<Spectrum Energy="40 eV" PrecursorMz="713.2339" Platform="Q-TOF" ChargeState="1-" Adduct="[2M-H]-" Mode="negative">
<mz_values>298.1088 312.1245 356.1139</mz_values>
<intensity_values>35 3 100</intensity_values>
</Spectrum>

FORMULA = C19H19NO6
FRAGMENTS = 356.1139 C19H18NO6-; 312.1245 C18H18NO4-; 298.1088 C17H16NO4-
SMILES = OC(=O)COc1ccc(CCNC(=O)c2cccc3c2OCCO3)cc1
